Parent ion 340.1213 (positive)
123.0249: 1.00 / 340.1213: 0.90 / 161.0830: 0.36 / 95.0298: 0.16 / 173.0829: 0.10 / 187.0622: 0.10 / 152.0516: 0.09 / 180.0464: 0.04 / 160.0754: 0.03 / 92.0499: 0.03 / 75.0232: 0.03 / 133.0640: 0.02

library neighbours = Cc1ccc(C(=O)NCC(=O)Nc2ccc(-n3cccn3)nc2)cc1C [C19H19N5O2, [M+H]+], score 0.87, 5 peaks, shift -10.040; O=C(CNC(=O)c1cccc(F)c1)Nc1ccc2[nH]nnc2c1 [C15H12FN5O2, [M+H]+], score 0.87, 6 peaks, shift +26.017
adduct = [M+H]+
formula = C17H14FN5O2
fragments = 180.0464 C9H7FNO2+, 152.0516 C8H7FNO+, 123.0249 C7H4FO+, 95.0298 C6H4F+
rdbe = 13
smiles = O=C(CNC(=O)c1ccccc1F)Nc1cccc(-n2cnnc2)c1
name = 2-[(2-fluorophenyl)formamido]-N-[3-(4H-1,2,4-triazol-4-yl)phenyl]acetamide
instrument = Bruker timsTOF Pro 2
collision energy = stepped 20/40/60 eV
ccs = 190.1
